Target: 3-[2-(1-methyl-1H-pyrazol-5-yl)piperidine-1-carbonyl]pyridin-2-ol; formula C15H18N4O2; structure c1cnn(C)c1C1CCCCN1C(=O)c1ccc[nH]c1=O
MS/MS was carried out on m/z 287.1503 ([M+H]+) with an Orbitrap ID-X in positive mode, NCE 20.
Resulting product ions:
140.0341 9
149.1072 100
166.1339 10
269.1397 4
287.1503 20
